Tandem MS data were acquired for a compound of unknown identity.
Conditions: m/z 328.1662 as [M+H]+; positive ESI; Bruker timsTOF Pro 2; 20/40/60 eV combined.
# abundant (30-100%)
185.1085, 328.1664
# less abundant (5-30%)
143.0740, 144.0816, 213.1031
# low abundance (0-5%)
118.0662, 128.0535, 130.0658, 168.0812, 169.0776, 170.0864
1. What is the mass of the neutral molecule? 327.1583
2. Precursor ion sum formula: C18H22N3O3+
3. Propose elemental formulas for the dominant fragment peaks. 213.1031 C13H13N2O+; 185.1085 C12H13N2+
4. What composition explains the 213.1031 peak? C13H13N2O+
5. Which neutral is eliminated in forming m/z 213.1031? C5H9NO2
6. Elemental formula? C18H21N3O3
7. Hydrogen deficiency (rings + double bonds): 10
8. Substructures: carboxylic acid, amide, benzene ring, pyrrolidine, pyrazole
9. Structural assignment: Cc1nn(-c2ccccc2)c(C)c1CC(=O)N1CCC(C(=O)O)C1
